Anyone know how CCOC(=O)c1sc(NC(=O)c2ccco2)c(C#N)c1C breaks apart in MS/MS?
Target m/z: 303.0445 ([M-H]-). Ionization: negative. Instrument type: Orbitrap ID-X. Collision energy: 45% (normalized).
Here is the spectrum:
abundant (30-100%): 136.0094 [C6H4N2S-]	231.0224 [C11H7N2O2S-]
less abundant (5-30%): 57.9751	135.0016 [C6H3N2S-]	162.9964 [C7H3N2OS-]	202.0197	230.0147 [C11H6N2O2S-]	275.0124 [C12H7N2O4S-]	303.0437 [C14H11N2O4S-]
low abundance (0-5%): 67.0184 [C4H3O-]	137.0172 [C6H5N2S-]	229.0069 [C11H5N2O2S-]
